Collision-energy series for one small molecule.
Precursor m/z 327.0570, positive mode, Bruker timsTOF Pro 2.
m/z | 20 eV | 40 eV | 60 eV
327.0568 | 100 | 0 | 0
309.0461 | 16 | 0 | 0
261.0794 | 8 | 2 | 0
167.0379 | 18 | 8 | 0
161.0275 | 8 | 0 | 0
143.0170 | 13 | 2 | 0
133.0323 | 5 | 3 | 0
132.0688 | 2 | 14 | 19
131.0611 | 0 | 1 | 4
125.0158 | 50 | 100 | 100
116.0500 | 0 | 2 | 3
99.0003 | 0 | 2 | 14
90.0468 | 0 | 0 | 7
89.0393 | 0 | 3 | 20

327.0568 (C14H16ClN2O3S+) rules the low-energy spectrum, and 125.0158 (C7H6Cl+) rules the high-energy one.
ADDUCT	[M+H]+
FRAGMENTS	309.0461 C14H14ClN2O2S+, 167.0379 C8H8ClN2+, 132.0688 C8H8N2+, 125.0158 C7H6Cl+, 89.0393 C7H5+
FORMULA	C14H15ClN2O3S
SMILES	c1(Cc2ccccc2Cl)noc(C2CCCS(=O)(=O)C2)n1
